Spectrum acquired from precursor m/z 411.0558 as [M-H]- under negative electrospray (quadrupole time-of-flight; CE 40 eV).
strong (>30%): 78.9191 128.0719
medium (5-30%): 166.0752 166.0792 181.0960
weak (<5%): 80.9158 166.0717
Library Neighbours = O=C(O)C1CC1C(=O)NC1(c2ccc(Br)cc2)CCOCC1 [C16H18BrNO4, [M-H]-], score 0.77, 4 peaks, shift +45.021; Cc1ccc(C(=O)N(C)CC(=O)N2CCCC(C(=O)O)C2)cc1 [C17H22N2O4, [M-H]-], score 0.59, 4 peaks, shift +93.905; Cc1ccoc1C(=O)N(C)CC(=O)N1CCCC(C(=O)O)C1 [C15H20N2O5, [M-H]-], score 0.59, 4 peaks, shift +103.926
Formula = C17H21BrN2O5
Smiles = COc1ccc(Br)c(C(=O)N(C)CC(=O)N2CCCC(C(=O)O)C2)c1
